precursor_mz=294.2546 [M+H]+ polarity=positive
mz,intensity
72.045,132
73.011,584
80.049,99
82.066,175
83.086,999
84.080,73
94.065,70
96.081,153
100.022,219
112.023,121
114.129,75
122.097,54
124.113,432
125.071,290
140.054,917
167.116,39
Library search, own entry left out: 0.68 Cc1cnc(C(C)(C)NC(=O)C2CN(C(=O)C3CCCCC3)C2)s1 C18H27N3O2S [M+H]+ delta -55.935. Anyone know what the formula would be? C17H31N3O. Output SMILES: C=CCN1CCC(NC(=O)N(CC)C2CCCCC2)CC1. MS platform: Bruker timsTOF Pro 2. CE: 60 eV. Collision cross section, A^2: 175.5.
